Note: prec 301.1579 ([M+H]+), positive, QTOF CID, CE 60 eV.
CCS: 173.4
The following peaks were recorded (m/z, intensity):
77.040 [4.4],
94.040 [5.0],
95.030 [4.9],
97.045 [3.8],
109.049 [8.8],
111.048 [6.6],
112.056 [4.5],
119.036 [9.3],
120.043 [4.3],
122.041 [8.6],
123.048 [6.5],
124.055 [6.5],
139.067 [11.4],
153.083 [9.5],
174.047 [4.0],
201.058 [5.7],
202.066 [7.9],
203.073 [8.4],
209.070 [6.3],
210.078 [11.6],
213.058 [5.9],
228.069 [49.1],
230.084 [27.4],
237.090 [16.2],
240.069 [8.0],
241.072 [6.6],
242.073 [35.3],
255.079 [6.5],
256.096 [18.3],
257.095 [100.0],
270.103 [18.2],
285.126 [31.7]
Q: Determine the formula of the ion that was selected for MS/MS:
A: C15H18FN6+
Q: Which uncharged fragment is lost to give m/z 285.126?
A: CH4
Q: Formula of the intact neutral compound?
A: C15H17FN6
Q: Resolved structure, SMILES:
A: CCn1cnc2c(Nc3cc(F)cc(N(C)C)c3)ncnc21
